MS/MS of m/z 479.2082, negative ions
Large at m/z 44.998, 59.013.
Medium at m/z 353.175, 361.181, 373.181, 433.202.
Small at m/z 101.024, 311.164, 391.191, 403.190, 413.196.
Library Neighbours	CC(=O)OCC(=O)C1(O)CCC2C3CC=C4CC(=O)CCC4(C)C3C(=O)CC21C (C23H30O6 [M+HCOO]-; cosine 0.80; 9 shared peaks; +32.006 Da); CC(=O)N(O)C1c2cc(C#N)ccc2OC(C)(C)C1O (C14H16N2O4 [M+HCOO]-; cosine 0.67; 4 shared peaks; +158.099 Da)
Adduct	[M+HCOO]-
Formula	C24H31FO6
Class	Lipids and lipid-like molecules > Steroids and steroid derivatives > Pregnane steroids
Smiles	C1C(O)C2(F)C(CCC3=CC(=O)C=CC32C)C2CC(C)C(O)(C(=O)COC(C)=O)C12C
Name	Dexamethasone acetate
Instrument	Orbitrap ID-X
Collision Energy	20% (normalized)
